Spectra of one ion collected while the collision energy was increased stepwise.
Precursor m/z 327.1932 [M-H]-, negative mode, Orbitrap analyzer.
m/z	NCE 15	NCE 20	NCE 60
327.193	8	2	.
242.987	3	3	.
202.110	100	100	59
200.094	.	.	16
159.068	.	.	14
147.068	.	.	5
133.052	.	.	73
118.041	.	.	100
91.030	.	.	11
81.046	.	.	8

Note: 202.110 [C10H12N5-] is the top peak at low CE, replaced by 118.041 [C6H4N3-] once the energy is high.
Note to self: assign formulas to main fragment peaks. 202.110 C10H12N5-, 200.094 C10H10N5-, 159.068 C8H7N4-, 133.052 C6H5N4-, 118.041 C6H4N3-, 91.030 C5H3N2-
Assigned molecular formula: C17H24N6O
Compound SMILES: CC1CCCC1NC(=O)N1CCC(Nc2ccc3nccn3n2)C1
